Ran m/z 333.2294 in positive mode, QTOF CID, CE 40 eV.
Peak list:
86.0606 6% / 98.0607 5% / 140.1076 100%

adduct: [M+H]+
formula: C18H28N4O2
smiles: Cc1c(NC(=O)C(C(C)C)N2CCCC2=O)cnn1C1CCCC1
